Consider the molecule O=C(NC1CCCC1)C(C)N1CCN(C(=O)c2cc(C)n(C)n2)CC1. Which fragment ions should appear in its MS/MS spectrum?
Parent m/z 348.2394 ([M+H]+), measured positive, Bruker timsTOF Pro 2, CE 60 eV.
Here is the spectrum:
**intense** 123.056 [C6H7N2O+]
**moderate** 192.113 [C10H14N3O+]	122.072 [C6H8N3+]
**faint** 166.098 [C8H12N3O+]
CCS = 197.0
